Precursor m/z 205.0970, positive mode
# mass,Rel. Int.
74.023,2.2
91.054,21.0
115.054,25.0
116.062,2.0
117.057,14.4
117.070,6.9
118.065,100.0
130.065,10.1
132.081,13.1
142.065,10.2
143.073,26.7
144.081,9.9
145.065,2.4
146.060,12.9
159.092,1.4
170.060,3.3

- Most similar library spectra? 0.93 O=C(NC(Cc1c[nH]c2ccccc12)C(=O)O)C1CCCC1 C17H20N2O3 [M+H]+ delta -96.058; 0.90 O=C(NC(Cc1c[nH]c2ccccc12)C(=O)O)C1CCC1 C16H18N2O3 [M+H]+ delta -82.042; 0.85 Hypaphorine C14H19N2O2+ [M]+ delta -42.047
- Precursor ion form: [M+H]+
- So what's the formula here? C11H12N2O2
- Peaks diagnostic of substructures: 130.065 = indolylmethyl (quinolinium)
- What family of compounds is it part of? Indoles and derivatives / Indolyl carboxylic acids and derivatives
- Suggested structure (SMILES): NC(Cc1c[nH]c2ccccc12)C(=O)O
- State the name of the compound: tryptophan
- Where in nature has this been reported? Atractylodes lancea, Solanum lycopersicum, Caenorhabditis elegans and others
- Which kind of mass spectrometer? Orbitrap ID-X
- CE: NCE 60
